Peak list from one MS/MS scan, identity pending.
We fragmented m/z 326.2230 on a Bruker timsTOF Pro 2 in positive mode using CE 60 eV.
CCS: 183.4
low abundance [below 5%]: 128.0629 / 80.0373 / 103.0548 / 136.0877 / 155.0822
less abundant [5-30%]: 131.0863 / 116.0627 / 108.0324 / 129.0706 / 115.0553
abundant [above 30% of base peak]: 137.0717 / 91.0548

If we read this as [M+H]+, the neutral should be 326.2230 - 1.0073 = 325.2157 Da.
At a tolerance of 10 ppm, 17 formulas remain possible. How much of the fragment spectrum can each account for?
C20H27N3O +1.0 ppm, 96%
C17H28FN3O2 -2.6 ppm, 93%
C13H24FN9 +5.7 ppm, 50%
C17H31N3OS -9.4 ppm, 91%
Fragment-based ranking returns C20H27N3O; error = +1.0 ppm, RDBE = 9.
Explaining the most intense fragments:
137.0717 C7H9N2O+, loss of C13H19N
131.0863 C10H11+, loss of C10H17N3O
129.0706 C10H9+, loss of C10H19N3O
116.0627 C9H8+, loss of C11H20N3O
115.0553 C9H7+, loss of C11H21N3O
108.0324 C5H4N2O+, loss of C15H24N
91.0548 C7H7+, loss of C13H21N3O; benzyl/tropylium
Suggested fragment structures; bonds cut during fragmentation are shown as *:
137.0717 *C(=O)c1cc(CCC)n[nH]1
131.0863 *C1CCc2ccccc2C1
129.0706 *C1CCc2ccccc2C1
116.0627 *CCc1ccccc1C*
Identified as c1(CCC)cc(C(=O)N(CCC)C2CCc3ccccc3C2)[nH]n1 (molecular formula C20H27N3O).
